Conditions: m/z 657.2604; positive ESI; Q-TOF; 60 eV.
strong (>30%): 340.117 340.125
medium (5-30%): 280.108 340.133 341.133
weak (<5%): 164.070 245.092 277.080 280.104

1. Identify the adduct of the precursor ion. [2M+Na]+
2. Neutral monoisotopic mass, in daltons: 317.1351
3. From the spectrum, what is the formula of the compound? C14H18F3N3O2
4. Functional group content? amide, alcohol, pyridine, piperidine, trifluoromethyl
5. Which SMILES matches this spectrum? FC(F)(F)c1ccc(N2CCCC(O)(CC(=O)NC)C2)nc1
